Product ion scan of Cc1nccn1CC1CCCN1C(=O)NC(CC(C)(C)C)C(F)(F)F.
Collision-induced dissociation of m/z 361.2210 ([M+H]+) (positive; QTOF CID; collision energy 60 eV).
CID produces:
Major [over 30%]	84.0817 [C5H10N+]
Moderate [5 to 30%]	82.0661 [C5H8N+], 279.1686 [C13H22F3N2O+]
Minor [up to 5%]	127.0869 [C6H11N2O+]
CCS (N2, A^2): 181.9
